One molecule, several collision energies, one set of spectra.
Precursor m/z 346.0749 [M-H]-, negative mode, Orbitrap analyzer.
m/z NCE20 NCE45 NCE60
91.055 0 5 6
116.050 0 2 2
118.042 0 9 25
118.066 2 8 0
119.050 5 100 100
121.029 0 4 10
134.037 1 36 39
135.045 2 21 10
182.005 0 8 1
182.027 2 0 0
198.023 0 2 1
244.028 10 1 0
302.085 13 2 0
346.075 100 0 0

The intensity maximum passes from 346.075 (C17H16NO5S-) at low energy to 119.050 (C8H7O-) at high energy.
- Formula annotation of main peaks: 302.085 C16H16NO3S-; 135.045 C8H7O2-; 134.037 C8H6O2-; 121.029 C7H5O2-; 119.050 C8H7O-; 118.042 C8H6O-
- So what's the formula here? C17H17NO5S
- Structural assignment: O=C(O)c1cccc(CCNS(=O)(=O)c2ccc3c(c2)CCO3)c1
